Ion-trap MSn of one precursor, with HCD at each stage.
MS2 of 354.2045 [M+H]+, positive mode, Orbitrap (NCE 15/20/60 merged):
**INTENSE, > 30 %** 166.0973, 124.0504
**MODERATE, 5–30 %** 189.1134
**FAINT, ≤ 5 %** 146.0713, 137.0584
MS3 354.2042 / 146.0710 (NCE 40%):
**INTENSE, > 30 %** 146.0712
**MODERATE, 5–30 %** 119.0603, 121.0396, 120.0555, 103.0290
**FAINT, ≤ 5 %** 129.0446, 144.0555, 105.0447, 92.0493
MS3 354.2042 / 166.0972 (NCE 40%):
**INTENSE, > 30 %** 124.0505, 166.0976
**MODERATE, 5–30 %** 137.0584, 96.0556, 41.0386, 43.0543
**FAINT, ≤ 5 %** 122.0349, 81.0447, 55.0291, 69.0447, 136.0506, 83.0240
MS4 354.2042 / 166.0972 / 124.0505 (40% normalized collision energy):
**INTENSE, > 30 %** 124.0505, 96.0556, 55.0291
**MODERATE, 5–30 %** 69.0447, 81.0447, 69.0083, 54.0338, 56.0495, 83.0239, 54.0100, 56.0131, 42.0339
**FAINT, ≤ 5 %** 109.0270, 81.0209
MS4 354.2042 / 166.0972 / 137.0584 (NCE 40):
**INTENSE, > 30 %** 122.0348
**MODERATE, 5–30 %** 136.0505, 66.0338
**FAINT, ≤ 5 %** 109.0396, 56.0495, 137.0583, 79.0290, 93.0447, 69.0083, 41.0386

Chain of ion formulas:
C18H24N7O+, minus C10H16N4O gives C8H8N3+
C18H24N7O+, minus C10H12N4 gives C8H12N3O+, minus C3H6 gives C5H6N3O+
C18H24N7O+, minus C10H12N4 gives C8H12N3O+, minus C2H5 gives C6H7N3O+
formula	C18H23N7O
smiles	CCCc1cc(NC(=O)N2CCN(c3ccc(C#N)cn3)CC2)n(C)n1
